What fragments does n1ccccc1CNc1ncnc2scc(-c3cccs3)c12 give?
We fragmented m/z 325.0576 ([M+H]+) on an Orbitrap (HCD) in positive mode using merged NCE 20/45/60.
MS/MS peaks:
strong (>30%): 65.038 92.049 [C6H6N+] 110.060 325.058 [C16H13N4S2+]
medium (5-30%): 107.060 [C6H7N2+] 205.997 219.005 [C10H7N2S2+] 232.000 [C10H6N3S2+] 233.008 [C10H7N3S2+] 308.031 [C16H10N3S2+]
weak (<5%): 80.049 [C5H6N+] 93.057 [C6H7N+] 109.076 [C6H9N2+] 229.997 [C11H6N2S2+]
